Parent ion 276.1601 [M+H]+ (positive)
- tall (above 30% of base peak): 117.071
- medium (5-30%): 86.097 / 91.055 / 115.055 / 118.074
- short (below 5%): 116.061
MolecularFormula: C16H21NO3. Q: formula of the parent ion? C16H22NO3+. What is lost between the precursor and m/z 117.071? C7H13NO3. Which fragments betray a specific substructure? 91.055 = benzyl/tropylium; 86.097 = leucine/isoleucine immonium. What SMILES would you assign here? C(C)(C)CC(NC(=O)C1Cc2ccccc2C1)C(=O)O. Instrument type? Bruker timsTOF Pro 2. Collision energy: 40 eV. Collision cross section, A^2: 164.4.
